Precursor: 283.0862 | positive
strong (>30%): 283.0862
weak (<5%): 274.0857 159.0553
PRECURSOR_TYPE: [M+H]+
Which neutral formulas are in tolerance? C9H8F2N8O (0.0 ppm), C11H14N4O3S (+0.9 ppm), C8H12F2N4O5 (+4.8 ppm); 16 CHNOPSFCl formulas within 5 ppm
Which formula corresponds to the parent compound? C11H14N4O3S
Proposed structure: Cc1c(C(=O)NCCS(N)(=O)=O)ccc2cncn12
MS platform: Orbitrap ID-X
Collision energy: NCE 20
